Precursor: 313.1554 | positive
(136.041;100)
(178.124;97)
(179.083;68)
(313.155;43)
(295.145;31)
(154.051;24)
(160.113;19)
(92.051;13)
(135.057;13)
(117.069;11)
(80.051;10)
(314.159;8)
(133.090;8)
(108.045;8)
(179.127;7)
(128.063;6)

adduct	[M+H]+
formula	C18H20N2O3
precursor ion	C18H21N2O3+
smiles	Cc1cc(=O)c(C(=O)N2CCOC(c3ccccc3C)C2)c[nH]1
instrument	Bruker timsTOF Pro 2
collision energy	stepped 20/40/60 eV
ccs	172.8
